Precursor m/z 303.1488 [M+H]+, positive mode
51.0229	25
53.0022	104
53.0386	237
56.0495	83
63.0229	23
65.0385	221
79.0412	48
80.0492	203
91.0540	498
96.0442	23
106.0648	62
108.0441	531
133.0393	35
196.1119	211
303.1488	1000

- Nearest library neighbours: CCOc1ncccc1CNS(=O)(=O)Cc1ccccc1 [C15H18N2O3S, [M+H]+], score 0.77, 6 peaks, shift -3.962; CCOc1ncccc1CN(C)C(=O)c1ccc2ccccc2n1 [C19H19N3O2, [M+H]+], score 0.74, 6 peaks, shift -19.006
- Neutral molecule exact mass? 302.1419
- Candidate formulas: C12H19F5N2O (-0.8 ppm), C20H18N2O (-1.3 ppm), C10H24F2N4S2 (+1.6 ppm), C12H20ClFN6 (-2.2 ppm); 15 CHNOPSFCl formulas within 5 ppm
- What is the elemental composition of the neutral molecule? C20H18N2O
- Formula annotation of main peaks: 196.1119 C14H14N+, 108.0441 C6H6NO+, 106.0648 C7H8N+, 91.0540 C7H7+, 80.0492 C5H6N+
- Identify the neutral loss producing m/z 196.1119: C6H5NO
- Which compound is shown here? N,N-dibenzylpyridine-3-carboxamide
- Putative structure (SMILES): O=C(c1cccnc1)N(Cc1ccccc1)Cc1ccccc1
- MS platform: Orbitrap ID-X, MSn scans merged into one pseudo-MS2
- Which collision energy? stepped or merged NCE 20/40/45/60
